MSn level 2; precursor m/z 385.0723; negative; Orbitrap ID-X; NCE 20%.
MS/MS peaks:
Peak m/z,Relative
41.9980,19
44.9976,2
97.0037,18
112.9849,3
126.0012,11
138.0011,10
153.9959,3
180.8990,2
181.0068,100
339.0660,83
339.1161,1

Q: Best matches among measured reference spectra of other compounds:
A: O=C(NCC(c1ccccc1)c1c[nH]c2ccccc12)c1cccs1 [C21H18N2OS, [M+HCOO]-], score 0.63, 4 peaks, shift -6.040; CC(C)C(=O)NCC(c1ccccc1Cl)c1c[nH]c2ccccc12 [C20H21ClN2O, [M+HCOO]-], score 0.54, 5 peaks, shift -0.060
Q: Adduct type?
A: [M+HCOO]-
Q: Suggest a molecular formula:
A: C15H12N6O2S
Q: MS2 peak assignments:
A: 339.0660 C15H11N6O2S-; 41.9980 CNO-
Q: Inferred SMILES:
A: Cn1nnc2ccc(-c3noc(CNC(=O)c4cccs4)n3)cc21
